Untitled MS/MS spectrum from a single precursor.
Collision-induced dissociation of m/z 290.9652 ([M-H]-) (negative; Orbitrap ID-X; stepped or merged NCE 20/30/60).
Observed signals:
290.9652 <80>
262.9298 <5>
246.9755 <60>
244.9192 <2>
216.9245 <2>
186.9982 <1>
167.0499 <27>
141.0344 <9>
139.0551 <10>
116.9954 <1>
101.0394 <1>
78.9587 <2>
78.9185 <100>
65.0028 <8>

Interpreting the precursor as [M-H]- gives M = 290.9652 + 1.0073, i.e. 291.9725 Da.
Elemental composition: C13H9BrO3, -3.5 ppm, RDBE 9.
Main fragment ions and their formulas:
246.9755 C12H8BrO-, loss of carbon dioxide (CO2)
167.0499 C12H7O-, loss of CHBrO2
139.0551 C11H7-, loss of C2HBrO3
78.9185 Br-, loss of C13H8O3; bromide
Fragment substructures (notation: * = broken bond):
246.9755 *c1cc(-c2ccccc2)cc(Br)c1O
167.0499 *c1cc(-c2ccccc2)cc(*)c1O
What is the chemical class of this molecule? Benzenoids > Benzene and substituted derivatives > Biphenyls and derivatives
The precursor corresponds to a C13H9BrO3 species with structure O=C(O)c1cc(-c2ccccc2)cc(Br)c1O.
